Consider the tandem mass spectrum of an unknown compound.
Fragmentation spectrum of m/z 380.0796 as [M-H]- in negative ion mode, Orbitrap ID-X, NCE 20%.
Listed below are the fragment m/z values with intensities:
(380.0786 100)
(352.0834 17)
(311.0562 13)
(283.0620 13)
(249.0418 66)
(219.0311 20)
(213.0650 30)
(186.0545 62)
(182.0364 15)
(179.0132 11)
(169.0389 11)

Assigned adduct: [M-H]-. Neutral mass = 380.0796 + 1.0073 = 381.0869 Da.
Taking C20H16ClN3O3 from the 73 candidates at 5 ppm (-3.0 ppm error, RDBE 14).
Peak-by-peak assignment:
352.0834 C19H15ClN3O2-, loss of carbon monoxide (CO)
249.0418 C12H10ClN2O2-, loss of C8H5NO
219.0311 C11H8ClN2O-, loss of C9H7NO2
213.0650 C12H9N2O2-, loss of C8H6ClNO
186.0545 C11H8NO2-, loss of C9H7ClN2O
Pretty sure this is 3-acetyl-1-(3-chloro-2-methylphenyl)-5-phenyl-3a,6a-dihydropyrrolo[3,4-c]pyrazole-4,6(1H,5H)-dione, C20H16ClN3O3, SMILES CC(=O)C1=NN(c2cccc(Cl)c2C)C2C(=O)N(c3ccccc3)C(=O)C12.
